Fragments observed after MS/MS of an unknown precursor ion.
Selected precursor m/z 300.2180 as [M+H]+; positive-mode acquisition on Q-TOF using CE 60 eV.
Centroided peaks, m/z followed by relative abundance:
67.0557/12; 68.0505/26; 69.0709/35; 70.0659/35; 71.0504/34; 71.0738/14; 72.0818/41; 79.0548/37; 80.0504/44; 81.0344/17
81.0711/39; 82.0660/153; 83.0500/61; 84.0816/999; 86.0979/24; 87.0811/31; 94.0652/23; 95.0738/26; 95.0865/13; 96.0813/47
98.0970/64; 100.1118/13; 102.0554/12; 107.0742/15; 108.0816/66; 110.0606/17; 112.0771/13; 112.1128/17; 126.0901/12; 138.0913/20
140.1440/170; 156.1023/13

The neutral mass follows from [M+H]+ as 300.2180 - 1.0073 = 299.2107 Da.
Exam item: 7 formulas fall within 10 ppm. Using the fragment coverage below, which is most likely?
C17H25N5 -0.9 ppm, 93%
C16H29NO4 +3.6 ppm, 100%
C14H26FN5O -4.7 ppm, 100%
C16H30ClN3 -7.0 ppm, 91%
C17H30FNS +8.1 ppm, 89%
Equal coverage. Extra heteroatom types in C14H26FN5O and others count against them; C16H29NO4 stands (+3.6 ppm, RDBE 3).
MS2 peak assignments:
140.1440 C9H18N+, loss of C7H12O4
108.0816 C7H10N+, loss of C9H20O4
98.0970 C6H12N+, loss of C10H18O4
84.0816 C5H10N+, loss of C11H20O4
82.0660 C5H8N+, loss of C11H22O4
Record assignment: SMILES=CCCCC(C(=O)OC)N1CC(C)(C)OC2(CCOC2)C1; formula=C16H29NO4
